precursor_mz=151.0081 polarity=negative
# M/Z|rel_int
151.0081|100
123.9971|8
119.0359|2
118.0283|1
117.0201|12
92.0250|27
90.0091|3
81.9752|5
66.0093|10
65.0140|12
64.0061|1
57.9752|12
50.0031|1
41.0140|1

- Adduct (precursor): [M-H]-
- What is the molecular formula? C5H4N4S
- Which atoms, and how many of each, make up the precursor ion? C5H3N4S-
- Which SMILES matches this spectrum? c1nc2ncnc(S)c2[nH]1
- Putative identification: mercaptopurine
- Which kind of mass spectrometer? Orbitrap ID-X
- Energy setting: merged NCE 20/45/60
